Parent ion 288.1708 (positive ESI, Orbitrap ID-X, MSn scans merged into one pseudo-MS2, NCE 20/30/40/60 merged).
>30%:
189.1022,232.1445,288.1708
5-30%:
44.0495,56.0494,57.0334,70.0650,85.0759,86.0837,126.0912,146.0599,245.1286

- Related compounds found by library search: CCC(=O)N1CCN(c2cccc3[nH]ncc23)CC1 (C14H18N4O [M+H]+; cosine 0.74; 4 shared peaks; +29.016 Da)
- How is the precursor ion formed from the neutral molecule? [M+H]+
- So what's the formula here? C16H21N3O2
- For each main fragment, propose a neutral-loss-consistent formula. 245.1286 C14H17N2O2+, 232.1445 C13H18N3O+, 189.1022 C11H13N2O+, 86.0837 C4H10N2+, 85.0759 C4H9N2+
- Molecular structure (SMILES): CCC(=O)N1CCN(CCOc2ccccc2C#N)CC1
